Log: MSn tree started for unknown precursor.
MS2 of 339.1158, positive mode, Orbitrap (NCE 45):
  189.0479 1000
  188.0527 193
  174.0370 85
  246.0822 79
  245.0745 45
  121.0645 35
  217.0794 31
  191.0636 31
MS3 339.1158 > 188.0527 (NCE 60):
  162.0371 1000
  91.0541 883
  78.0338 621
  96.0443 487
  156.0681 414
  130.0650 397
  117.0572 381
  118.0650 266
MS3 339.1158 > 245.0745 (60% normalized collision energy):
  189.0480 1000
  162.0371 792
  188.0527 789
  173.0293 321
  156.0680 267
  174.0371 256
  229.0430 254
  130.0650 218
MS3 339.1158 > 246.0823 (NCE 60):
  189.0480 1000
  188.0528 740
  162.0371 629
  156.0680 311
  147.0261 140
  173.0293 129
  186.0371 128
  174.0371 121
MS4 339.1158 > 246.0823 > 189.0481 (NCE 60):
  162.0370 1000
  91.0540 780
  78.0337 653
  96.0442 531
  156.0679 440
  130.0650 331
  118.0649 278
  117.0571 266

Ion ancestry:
C19H19N2O2S+ -(C6H6O)-> C13H13N2OS+
C19H19N2O2S+ -(C6H5O)-> C13H14N2OS+ -(C3H5O)-> C10H9N2S+
1. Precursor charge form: [M+H]+
2. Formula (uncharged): C19H18N2O2S
3. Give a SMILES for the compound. CC(Oc1ccccc1)C(=O)NCc1cncc(-c2cccs2)c1
